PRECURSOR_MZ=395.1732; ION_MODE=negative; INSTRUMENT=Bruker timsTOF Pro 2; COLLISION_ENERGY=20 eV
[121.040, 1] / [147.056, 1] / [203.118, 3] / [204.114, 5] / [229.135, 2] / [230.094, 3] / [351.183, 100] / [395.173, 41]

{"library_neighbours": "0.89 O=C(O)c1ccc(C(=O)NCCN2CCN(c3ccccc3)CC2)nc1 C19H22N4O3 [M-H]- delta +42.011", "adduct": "[M-H]-", "candidate_formulas": "C21H24N4O4 (+1.8 ppm), C13H28F4N4O3S (-3.4 ppm), C13H29Cl2F3N6 (+5.5 ppm), C12H27F3N4O7 (-6.8 ppm), C18H34Cl2N2OS (+9.1 ppm); 100 CHNOPSFCl formulas within 10 ppm", "formula": "C21H24N4O4", "fragments": "351.183 C20H23N4O2-, 230.094 C12H12N3O2-, 204.114 C11H14N3O-", "rdbe": "12", "smiles": "c1nc(C(=O)O)ccc1C(=O)N1CCN(CC(=O)Nc2ccccc2CC)CC1", "name": "5-(4-{[(2-ethylphenyl)carbamoyl]methyl}piperazine-1-carbonyl)pyridine-2-carboxylic acid"}
